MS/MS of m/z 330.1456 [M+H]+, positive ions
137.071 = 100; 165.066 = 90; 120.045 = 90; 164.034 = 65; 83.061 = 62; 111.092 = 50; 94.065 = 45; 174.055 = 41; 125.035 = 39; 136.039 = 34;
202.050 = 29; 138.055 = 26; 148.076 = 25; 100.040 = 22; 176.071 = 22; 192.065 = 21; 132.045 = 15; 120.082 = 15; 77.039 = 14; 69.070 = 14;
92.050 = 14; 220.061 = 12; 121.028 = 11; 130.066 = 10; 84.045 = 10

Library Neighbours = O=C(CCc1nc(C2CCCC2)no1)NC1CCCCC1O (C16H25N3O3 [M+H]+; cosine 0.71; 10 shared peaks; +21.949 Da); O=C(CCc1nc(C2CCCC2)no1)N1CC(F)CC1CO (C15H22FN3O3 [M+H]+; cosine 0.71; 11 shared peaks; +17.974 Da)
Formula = C17H19N3O4
Fragments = 165.066 C8H9N2O2+, 137.071 C7H9N2O+, 120.045 C7H6NO+
Groups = carboxylic acid, amide, benzene ring
Name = 4-[3-(3-cyclopentyl-1,2,4-oxadiazol-5-yl)propanamido]benzoic acid
Smiles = O=C(CCc1nc(C2CCCC2)no1)Nc1ccc(C(=O)O)cc1
Instrument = Bruker timsTOF Pro 2
Collision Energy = 40 eV
Ccs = 185.8
